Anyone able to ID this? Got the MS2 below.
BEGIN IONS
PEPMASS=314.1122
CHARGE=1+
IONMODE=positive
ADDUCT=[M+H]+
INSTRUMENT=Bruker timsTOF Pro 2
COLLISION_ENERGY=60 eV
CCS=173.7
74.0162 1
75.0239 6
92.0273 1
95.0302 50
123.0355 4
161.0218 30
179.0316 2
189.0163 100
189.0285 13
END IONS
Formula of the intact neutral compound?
C14H14F3N3O2
Suggested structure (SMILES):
O=C(NCCCn1ccnc1)c1ccc(OC(F)(F)F)cc1
